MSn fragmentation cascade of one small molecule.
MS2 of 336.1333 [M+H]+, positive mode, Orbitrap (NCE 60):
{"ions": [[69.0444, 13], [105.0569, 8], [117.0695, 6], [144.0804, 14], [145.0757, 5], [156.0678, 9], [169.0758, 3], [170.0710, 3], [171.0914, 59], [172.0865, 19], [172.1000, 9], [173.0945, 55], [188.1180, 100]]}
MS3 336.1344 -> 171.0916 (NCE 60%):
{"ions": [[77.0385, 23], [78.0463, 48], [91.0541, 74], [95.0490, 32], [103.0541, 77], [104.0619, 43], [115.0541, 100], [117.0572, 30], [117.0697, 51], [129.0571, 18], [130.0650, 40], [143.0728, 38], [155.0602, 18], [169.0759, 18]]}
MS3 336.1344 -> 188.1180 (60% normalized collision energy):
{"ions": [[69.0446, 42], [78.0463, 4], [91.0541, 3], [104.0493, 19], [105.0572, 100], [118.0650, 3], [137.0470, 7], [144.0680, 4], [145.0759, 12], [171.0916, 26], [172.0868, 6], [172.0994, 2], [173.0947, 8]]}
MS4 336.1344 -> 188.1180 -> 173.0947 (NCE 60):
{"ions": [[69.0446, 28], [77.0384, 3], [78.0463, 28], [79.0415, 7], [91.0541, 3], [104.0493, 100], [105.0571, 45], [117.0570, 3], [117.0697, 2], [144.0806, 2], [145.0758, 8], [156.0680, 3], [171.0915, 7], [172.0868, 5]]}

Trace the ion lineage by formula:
C19H18N3O3+ -(C8H7NO3)-> C11H11N2+
C19H18N3O3+ -(C8H4O3)-> C11H14N3+ -(CH3)-> C10H11N3+
1. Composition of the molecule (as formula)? C19H17N3O3
2. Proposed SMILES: CC(NC(=O)c1ccccc1C(=O)O)c1ccc(-n2ccnc2)cc1
3. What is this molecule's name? N-[1-(4-Imidazol-1-yl-phenyl)-ethyl]-phthalamic acid
